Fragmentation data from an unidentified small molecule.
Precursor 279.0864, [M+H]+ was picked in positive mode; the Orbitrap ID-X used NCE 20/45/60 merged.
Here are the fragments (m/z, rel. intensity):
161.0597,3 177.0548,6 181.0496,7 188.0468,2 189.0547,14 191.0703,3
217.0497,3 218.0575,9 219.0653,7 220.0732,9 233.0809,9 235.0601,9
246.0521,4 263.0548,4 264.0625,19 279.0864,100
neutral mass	278.0790
precursor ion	C14H15O6+
fragments	264.0625 C13H12O6+; 233.0809 C13H13O4+; 189.0547 C11H9O3+
formula	C14H14O6
rdbe	8
smiles	c1(=O)cc(CCC(=O)O)oc2cc(OC)cc(OC)c12
